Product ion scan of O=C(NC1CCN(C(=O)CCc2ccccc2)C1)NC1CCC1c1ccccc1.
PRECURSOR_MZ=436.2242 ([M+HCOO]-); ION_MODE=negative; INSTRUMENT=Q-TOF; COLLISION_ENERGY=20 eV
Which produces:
111.0541 [3][C5H7N2O-]  243.1146 [5]  286.1544 [47][C16H20N3O2-]  390.2174 [100][C24H28N3O2-]  436.2209 [20]
